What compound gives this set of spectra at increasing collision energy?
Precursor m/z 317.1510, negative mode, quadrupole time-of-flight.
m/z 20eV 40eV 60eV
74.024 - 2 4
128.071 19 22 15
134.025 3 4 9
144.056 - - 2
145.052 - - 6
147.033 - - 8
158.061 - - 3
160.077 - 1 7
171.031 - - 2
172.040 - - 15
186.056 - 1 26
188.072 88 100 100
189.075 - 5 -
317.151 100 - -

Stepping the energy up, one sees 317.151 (C17H21N2O4-) lose its lead to 188.072 (C11H10NO2-).
1. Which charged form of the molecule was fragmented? [M-H]-
2. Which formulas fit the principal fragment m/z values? 188.072 C11H10NO2-, 186.056 C11H8NO2-, 172.040 C10H6NO2-, 128.071 C6H10NO2-
3. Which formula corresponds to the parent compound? C17H22N2O4
4. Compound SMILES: CC(C)C(NC(=O)COCC1CC1)c1ccc2[nH]c(=O)oc2c1
